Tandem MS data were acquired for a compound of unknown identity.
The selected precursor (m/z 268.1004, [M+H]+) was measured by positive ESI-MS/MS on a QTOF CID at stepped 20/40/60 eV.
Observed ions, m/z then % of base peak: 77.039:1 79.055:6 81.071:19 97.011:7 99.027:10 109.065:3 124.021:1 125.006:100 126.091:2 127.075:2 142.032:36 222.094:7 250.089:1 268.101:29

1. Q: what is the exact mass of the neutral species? 267.0929
2. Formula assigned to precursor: C13H18NO3S+
3. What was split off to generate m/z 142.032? C7H10O2
4. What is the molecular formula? C13H17NO3S
5. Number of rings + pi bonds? 6
6. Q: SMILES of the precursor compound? Cc1ccsc1C(=O)NC1CCC(C(=O)O)CC1
